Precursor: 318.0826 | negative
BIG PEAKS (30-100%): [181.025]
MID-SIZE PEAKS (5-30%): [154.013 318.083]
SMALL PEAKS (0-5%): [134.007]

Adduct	[M-H]-
Neutral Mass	319.0903
Candidate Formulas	C14H14FN5OS (-1.4 ppm), C13H18FNO5S (+2.8 ppm), C13H19ClFN3OS (-7.1 ppm); 56 CHNOPSFCl formulas within 10 ppm
Formula	C14H14FN5OS
Precursor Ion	C14H13FN5OS-
Fragments	181.025 C8H6FN2S-; 154.013 C7H5FNS-
Rdbe	10
Groups	urea; benzene ring; pyrazole; thiazole; aryl fluoride
Name	3-(5-fluoro-6-methyl-1,3-benzothiazol-2-yl)-1-[(1-methyl-1H-pyrazol-5-yl)methyl]urea
Smiles	Cc1cc2sc(NC(=O)NCc3ccnn3C)nc2cc1F
Instrument	Bruker timsTOF Pro 2
Collision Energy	20/40/60 eV combined
Ccs	187.0
